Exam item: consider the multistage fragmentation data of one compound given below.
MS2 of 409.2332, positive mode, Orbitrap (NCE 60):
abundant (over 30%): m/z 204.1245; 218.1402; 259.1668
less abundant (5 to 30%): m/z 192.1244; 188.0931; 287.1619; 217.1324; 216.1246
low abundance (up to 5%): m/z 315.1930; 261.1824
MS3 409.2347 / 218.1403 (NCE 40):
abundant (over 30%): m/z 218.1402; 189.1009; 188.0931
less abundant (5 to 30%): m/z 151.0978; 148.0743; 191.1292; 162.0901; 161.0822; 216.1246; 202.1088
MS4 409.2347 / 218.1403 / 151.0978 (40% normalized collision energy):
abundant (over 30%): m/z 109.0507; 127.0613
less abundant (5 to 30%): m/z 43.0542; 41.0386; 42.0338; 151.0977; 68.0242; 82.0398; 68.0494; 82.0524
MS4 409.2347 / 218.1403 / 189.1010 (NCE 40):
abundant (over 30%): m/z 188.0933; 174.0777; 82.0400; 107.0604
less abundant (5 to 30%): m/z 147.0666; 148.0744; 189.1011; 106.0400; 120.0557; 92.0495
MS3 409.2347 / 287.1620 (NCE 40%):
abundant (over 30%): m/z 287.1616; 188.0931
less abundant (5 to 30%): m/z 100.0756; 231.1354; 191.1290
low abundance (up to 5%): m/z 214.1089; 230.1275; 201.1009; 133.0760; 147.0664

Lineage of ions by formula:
C22H29N6O2+, minus C11H13NO2 gives C11H16N5+, minus C2H5 gives C9H11N5+
C22H29N6O2+, minus C8H10O gives C14H19N6O+
Which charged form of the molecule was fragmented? [M+H]+. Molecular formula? C22H28N6O2. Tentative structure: CCCc1cc(N2CCN(C(=O)C(C)Oc3ccccc3)CC2)nc2nnc(C)n12. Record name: 1-(4-{3-METHYL-5-PROPYL-[1,2,4]TRIAZOLO[4,3-A]PYRIMIDIN-7-YL}PIPERAZIN-1-YL)-2-PHENOXYPROPAN-1-ONE.
